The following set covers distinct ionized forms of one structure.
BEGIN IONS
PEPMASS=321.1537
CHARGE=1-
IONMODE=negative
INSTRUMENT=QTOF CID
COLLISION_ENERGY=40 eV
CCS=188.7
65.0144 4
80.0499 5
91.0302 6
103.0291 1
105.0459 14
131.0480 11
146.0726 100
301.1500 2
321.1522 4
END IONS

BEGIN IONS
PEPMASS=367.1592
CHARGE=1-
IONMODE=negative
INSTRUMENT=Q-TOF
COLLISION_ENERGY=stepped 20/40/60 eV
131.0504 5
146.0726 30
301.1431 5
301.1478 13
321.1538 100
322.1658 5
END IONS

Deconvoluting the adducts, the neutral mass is 322.1610 from 321.1537 as [M-H]-, 322.1610 from 367.1592 as [M+HCOO]-.
Determine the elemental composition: C16H20F2N4O. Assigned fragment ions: from the [M+HCOO]- precursor, 321.1538 C16H19F2N4O-; 146.0726 C8H8N3-. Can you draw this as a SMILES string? Cn1ccc(-c2cc(C(=O)NC3CCC(C(F)F)CC3)n[nH]2)c1.
